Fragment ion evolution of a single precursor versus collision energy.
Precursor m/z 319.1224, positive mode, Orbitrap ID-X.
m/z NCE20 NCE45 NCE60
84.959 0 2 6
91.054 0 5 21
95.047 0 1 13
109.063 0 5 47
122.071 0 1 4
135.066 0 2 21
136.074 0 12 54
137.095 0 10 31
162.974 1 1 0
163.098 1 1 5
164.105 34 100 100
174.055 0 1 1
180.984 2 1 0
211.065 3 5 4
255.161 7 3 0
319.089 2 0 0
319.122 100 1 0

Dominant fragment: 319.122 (C15H19N4O2S+) at low energy, 164.105 (C8H12N4+) at high energy.
{"adduct": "[M+H]+", "formula": "C15H18N4O2S", "smiles": "O=S(=O)(Cc1ccccc1)Nc1cnc(N2CCCC2)nc1"}
